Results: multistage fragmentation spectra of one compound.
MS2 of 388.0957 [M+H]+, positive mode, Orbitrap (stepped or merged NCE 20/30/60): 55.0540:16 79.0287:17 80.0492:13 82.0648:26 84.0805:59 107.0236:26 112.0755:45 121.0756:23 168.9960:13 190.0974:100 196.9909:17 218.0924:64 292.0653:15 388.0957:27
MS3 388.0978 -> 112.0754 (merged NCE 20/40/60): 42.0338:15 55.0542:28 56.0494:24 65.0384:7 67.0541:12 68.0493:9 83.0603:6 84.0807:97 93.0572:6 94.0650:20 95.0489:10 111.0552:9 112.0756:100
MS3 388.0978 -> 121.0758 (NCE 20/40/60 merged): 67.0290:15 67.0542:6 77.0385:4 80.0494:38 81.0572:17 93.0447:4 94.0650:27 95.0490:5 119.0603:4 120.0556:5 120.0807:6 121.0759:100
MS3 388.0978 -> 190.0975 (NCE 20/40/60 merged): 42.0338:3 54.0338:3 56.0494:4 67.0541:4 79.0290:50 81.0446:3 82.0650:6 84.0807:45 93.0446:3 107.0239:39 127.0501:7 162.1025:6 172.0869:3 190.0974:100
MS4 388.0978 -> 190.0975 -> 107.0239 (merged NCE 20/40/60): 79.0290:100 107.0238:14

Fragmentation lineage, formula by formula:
C18H16ClFN5O2+ -(C11H7ClFN3O2)-> C7H9N2+
C18H16ClFN5O2+ -(C8H4ClFN2O)-> C10H12N3O+ -(C5H9N)-> C5H3N2O+
Elemental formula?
C18H15ClFN5O2
Canonical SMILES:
Cc1nc(C#N)c(N2CCC(c3nc(-c4ccc(Cl)cc4F)no3)CC2)o1
